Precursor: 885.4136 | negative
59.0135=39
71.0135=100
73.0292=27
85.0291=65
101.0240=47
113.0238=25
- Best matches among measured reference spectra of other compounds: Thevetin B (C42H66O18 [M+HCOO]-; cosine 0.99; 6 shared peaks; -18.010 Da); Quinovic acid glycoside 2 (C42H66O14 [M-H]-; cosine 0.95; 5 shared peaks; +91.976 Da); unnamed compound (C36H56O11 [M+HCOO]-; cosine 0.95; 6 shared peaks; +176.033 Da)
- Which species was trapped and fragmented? [M+HCOO]-
- Give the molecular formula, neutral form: C42H64O17
- Product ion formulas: 101.0240 C4H5O3-, 85.0291 C4H5O2-, 73.0292 C3H5O2-, 71.0135 C3H3O2-, 59.0135 C2H3O2-
- Chemical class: Organic oxygen compounds > Organooxygen compounds > Carbohydrates and carbohydrate conjugates
- Structure, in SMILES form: COC1CC(OC2CCC3(C)C(CCC45CCC(C6=CC(=O)OC6)C(C)(CCC43)C5=O)C2)OC(C)C1OC1OC(COC2OC(CO)C(O)C(O)C2O)C(O)C(O)C1O
- Has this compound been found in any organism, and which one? Nerium oleander
- Which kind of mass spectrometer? Orbitrap ID-X
- CE: 60% (normalized)
